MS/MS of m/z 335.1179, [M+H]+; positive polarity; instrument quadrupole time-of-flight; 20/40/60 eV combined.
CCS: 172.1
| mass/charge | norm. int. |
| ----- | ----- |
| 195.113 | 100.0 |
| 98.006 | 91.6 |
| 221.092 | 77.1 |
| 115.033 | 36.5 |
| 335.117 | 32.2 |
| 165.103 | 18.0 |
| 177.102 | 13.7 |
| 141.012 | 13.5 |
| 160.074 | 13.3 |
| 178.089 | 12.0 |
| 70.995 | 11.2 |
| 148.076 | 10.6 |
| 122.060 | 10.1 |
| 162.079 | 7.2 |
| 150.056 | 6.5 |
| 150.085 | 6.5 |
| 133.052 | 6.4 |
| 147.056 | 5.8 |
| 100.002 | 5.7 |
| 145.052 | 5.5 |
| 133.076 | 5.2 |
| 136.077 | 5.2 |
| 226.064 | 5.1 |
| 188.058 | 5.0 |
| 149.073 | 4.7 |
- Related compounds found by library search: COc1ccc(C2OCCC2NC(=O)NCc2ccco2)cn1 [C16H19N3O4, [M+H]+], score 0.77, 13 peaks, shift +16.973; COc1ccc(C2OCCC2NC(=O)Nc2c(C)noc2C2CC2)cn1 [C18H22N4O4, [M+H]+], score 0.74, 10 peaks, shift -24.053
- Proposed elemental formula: C15H18N4O3S
- Assign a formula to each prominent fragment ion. 221.092 C11H13N2O3+, 195.113 C10H15N2O2+, 177.102 C10H13N2O+, 165.103 C9H13N2O+, 160.074 C10H10NO+, 141.012 C5H5N2OS+, 115.033 C4H7N2S+, 98.006 C4H4NS+
- Structural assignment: COc1ccc(C2OCCC2NC(=O)NCc2cscn2)cn1
